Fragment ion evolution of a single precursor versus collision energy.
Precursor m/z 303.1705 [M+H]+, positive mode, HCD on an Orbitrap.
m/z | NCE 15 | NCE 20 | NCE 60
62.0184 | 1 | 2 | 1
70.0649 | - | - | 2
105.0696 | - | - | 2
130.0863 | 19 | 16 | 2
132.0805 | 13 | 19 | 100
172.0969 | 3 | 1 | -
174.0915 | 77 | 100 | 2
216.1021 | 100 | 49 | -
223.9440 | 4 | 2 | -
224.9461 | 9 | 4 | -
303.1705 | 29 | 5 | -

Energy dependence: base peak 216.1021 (C13H14NO2+) at low CE -> 132.0805 (C9H10N+) at high CE.
fragments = 216.1021 C13H14NO2+, 174.0915 C11H12NO+, 132.0805 C9H10N+, 130.0863 C6H12NO2+
formula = C17H22N2O3
smiles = CC(=O)N1CCc2ccccc2C1CC(=O)N1CC(C)(O)C1
